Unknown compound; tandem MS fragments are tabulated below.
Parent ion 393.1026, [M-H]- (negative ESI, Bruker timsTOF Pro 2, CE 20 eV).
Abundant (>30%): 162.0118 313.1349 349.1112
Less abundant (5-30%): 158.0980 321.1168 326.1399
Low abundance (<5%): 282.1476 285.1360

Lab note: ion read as [M-H]-, so M = 393.1026 + 1.0073 = 394.1099 Da.
A 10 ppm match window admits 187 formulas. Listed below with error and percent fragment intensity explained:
C10H22ClF2N6O4P +0.5 ppm, 96%
C19H20ClFN2O4 +0.8 ppm, 95%
C18H20FN2O5P +1.2 ppm, 95%
C22H19ClN2O3 +3.7 ppm, 94%
Equal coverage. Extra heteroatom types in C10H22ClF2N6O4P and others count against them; C22H19ClN2O3 stands (+3.7 ppm, RDBE 14).
Top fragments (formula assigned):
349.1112 C21H18ClN2O-, loss of carbon dioxide (CO2)
321.1168 C20H18ClN2-, loss of C2O3
313.1349 C21H17N2O-, loss of CHClO2
162.0118 C9H5ClN-, loss of C13H13NO3
158.0980 C11H12N-, loss of C11H6ClNO3
The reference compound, O=C(c1cc(Cl)cc2cccnc12)N1CCC(C(=O)O)(c2ccccc2)CC1, has the formula C22H19ClN2O3.
